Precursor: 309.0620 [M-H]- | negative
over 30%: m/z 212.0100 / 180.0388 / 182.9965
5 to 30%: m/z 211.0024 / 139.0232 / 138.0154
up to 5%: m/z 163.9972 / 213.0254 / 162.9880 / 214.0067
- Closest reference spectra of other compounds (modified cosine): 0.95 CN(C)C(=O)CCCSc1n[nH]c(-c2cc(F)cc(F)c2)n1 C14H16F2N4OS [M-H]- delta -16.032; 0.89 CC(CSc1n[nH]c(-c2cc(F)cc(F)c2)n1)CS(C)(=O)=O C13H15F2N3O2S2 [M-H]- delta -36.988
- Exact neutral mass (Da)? 310.0700
- Formulas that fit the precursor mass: C14H14O8 (+1.3 ppm), C16H11FN4S (+1.4 ppm), C9H19N4O2PS2 (+1.8 ppm), C13H12F2N4OS (-2.3 ppm), C18H12ClFN2 (+6.4 ppm); 67 CHNOPSFCl formulas within 10 ppm
- Neutral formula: C13H12F2N4OS
- Main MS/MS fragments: 212.0100 C8H4F2N3S-, 180.0388 C8H4F2N3-
- What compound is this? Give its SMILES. CN1CCC(Sc2n[nH]c(-c3cc(F)cc(F)c3)n2)C1=O
- Which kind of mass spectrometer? Bruker timsTOF Pro 2
- Energy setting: 40 eV
- Collision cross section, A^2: 167.6
